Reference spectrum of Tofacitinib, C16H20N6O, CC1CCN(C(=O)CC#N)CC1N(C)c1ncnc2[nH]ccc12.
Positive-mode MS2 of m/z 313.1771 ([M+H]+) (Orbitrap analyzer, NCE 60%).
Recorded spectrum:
[149.082,100] <C7H9N4+>
[98.096,36] <C6H12N+>
[173.082,32] <C9H9N4+>
[81.070,12] <C6H9+>
[56.049,10] <C3H6N+>
[134.058,7] <C6H6N4+>
[132.055,6] <C7H6N3+>
[93.044,6] <C5H5N2+>
[69.070,5] <C5H9+>
[122.071,5] <C6H8N3+>
[124.075,4] <C7H10NO+>
[79.054,4] <C6H7+>
[82.065,4] <C5H8N+>
[96.044,3] <C5H6NO+>
[201.113,3] <C11H13N4+>
[57.044,3] <C2H5N2+>
[107.048,3] <C5H5N3+>
[159.066,3] <C8H7N4+>
[118.040,3] <C6H4N3+>
[81.044,2] <C4H5N2+>
